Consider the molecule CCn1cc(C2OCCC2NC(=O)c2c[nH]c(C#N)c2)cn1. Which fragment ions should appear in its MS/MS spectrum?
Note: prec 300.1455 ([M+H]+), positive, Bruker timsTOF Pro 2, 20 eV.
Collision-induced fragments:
m/z (Th) = 86.0603 119.0247 152.1194 164.1189 165.1029 182.1294 204.0774 300.1465
rel_int = 4 6 3 10 4 100 15 8
